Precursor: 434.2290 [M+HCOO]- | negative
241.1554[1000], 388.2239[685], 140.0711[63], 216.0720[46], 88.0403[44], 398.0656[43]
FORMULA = C21H31N3O4
FRAGMENTS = 388.2239 C21H30N3O4-; 241.1554 C12H21N2O3-; 140.0711 C7H10NO2-; 88.0403 C3H6NO2-
SMILES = COCC(=O)N1CCN(C(=O)NCc2ccccc2C)CCC12CCOCC2
NAME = 7-(2-methoxyacetyl)-N-[(2-methylphenyl)methyl]-3-oxa-7,10-diazaspiro[5.6]dodecane-10-carboxamide
INSTRUMENT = Bruker timsTOF Pro 2
COLLISION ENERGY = stepped 20/40/60 eV
CCS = 201.4
